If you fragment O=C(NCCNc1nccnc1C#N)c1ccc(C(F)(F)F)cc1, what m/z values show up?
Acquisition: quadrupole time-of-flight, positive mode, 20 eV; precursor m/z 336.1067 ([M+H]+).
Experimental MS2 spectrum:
216.064(100) <C10H9F3NO+>
173.022(43) <C8H4F3O+>
336.107(33) <C15H13F3N5O+>
125.071(10)
147.067(6) <C7H7N4+>
318.096(5) <C15H11F3N5+>
319.080(4) <C15H10F3N4O+>
153.067(3)
